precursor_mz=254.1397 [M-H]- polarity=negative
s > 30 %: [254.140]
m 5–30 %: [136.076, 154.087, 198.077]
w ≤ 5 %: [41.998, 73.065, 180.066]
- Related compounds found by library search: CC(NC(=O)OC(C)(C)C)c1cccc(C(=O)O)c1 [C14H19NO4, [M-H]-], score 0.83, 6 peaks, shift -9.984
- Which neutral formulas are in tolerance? C13H21NO4 (-0.3 ppm), C11H23F2NOS (+0.5 ppm), C8H22ClN5O2 (+3.0 ppm), C7H22N5O3P (+3.7 ppm), C10H22FNO5 (-4.8 ppm)
- Elemental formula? C13H21NO4
- Assign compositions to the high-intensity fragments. 198.077 C9H12NO4-, 180.066 C9H10NO3-, 154.087 C8H12NO2-, 136.076 C8H10NO-, 41.998 CNO-
- Please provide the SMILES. CC(C)(C)OC(=O)N1CC(C2CC(C(=O)O)C2)C1
- Instrument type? Orbitrap ID-X
- CE: NCE 20%
